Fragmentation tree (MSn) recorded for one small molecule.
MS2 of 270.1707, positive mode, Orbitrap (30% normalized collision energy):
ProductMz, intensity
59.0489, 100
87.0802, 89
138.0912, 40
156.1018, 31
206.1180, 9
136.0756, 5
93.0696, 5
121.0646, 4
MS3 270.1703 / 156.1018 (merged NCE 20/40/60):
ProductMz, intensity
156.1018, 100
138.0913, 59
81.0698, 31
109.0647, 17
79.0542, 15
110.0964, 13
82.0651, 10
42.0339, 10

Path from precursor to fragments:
C14H24NO4+, minus C6H10O2 gives C8H14NO2+
{"adduct": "[M+H]+", "formula": "C14H23NO4", "smiles": "CCOC(CC)C(=O)N1CCC2(CC1)CC2C(=O)O"}
